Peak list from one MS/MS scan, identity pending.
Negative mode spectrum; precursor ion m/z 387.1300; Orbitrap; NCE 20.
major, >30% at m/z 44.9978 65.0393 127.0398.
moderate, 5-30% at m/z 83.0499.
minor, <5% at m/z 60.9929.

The [M+HCOO]- assignment implies a neutral mass of 387.1300 - 44.9982 = 342.1318 Da.
Tolerance 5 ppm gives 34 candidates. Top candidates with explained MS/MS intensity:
C16H22O8 +1.0 ppm, 100%
C17H26O3S2 -1.6 ppm, 100%
C13H23FO9 -2.4 ppm, 100%
C17H18N4O4 -2.9 ppm, 100%
Fragment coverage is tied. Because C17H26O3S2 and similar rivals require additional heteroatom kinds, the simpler C16H22O8 is chosen (+1.0 ppm; RDBE 6).
Assign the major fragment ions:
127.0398 C6H7O3-, loss of C11H16O7
83.0499 C5H7O-, loss of C12H16O9
65.0393 C5H5-, loss of C12H18O10
44.9978 CHO2-, loss of C16H22O8
The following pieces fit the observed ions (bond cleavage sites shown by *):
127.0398 *C(O)C1CC=CC(=O)O1
The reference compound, CC(=O)OC(C)C(C=CC(O)C(O)C1CC=CC(=O)O1)OC(C)=O, has the formula C16H22O8.
Best-documented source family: Lamiaceae
